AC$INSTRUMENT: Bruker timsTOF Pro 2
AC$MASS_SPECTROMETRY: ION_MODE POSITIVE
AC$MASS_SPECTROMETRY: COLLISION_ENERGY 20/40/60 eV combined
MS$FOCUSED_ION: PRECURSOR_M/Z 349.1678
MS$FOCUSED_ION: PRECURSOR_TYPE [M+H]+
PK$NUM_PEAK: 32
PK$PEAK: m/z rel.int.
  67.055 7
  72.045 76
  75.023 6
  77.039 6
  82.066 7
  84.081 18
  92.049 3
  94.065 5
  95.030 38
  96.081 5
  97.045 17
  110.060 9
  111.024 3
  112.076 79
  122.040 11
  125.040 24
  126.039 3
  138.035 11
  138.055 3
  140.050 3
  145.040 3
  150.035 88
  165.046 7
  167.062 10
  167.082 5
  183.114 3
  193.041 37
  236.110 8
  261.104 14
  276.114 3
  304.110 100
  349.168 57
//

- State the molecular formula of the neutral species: C17H21FN4O3
- List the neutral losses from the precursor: C2H7N (dimethylamine or ethylamine) to 304.110
- Structural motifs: urea; benzene ring; piperidine; aryl fluoride
- SMILES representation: CN(C)C(=O)N1CCC(c2nc(COc3cccc(F)c3)no2)CC1
